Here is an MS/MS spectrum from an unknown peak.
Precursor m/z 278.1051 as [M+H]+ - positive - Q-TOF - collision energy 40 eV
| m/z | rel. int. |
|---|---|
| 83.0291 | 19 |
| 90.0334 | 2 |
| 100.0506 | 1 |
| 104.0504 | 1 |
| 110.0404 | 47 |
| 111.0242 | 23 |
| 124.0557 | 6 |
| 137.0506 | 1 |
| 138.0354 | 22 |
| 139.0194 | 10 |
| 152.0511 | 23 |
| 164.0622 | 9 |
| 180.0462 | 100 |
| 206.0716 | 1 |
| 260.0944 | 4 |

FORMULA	C12H12FN5O2
NAME	5-acetamido-2-fluoro-N-(1-methyl-1H-1,2,4-triazol-5-yl)benzamide
SMILES	CC(=O)Nc1ccc(F)c(C(=O)Nc2ncnn2C)c1
